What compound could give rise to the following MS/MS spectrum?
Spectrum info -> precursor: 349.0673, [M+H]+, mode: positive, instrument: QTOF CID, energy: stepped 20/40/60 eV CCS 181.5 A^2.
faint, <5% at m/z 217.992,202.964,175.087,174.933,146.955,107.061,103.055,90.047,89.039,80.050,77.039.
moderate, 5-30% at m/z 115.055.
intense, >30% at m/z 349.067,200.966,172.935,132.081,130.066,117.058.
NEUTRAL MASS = 348.0586
PRECURSOR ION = C15H18BrN4O+
FRAGMENTS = 200.966 C6H6BrN2O+, 172.935 C4H2BrN2O+, 132.081 C9H10N+, 130.066 C9H8N+, 117.058 C8H7N+
FORMULA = C15H17BrN4O
RDBE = 9
GROUPS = amide; pyridine; pyrazole; aryl bromide
SMILES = CCn1cc(Br)c(C(=O)NC(c2cccnc2)C2CC2)n1
